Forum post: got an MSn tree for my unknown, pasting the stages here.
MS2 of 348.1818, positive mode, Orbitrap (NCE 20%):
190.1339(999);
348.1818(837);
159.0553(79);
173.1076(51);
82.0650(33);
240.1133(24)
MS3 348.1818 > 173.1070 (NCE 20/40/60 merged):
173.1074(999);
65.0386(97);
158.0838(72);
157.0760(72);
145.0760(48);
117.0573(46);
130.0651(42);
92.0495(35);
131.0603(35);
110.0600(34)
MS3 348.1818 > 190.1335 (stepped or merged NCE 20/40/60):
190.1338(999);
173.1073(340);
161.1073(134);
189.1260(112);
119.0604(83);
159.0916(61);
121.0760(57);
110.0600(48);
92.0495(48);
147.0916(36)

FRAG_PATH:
C20H22N5O+ -(C9H9N3O)-> C11H13N2+
C20H22N5O+ -(C9H6N2O)-> C11H16N3+
ADDUCT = [M+H]+
FORMULA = C20H21N5O
SMILES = c1cccc2c(CC(=O)N3Cc4ncccc4N4CCCC4C3)[nH]nc12
